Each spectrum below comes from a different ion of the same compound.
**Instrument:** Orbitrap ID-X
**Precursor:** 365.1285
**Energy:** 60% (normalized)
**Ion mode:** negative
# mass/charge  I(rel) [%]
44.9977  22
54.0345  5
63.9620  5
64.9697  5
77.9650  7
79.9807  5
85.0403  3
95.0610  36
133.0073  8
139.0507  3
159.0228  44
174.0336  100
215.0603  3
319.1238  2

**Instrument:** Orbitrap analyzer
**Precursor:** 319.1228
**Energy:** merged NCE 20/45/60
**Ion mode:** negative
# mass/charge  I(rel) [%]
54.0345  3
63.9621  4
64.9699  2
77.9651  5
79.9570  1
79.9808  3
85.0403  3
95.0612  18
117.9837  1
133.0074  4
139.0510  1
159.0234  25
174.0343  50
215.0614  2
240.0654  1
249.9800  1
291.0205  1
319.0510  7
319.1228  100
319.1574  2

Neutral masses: 320.1303 from 365.1285 as [M+HCOO]-, 320.1301 from 319.1228 as [M-H]-.
- Which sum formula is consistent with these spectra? C15H20N4O2S
- Peak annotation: from the [M-H]- precursor, 174.0343 C5H8N3O2S-, 159.0234 C5H7N2O2S-, 133.0074 C3H5N2O2S-, 95.0612 C5H7N2-, 77.9651 NO2S-
- Assigned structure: Cc1nn(C)cc1S(=O)(=O)NCC1Cc2ccccc2CN1
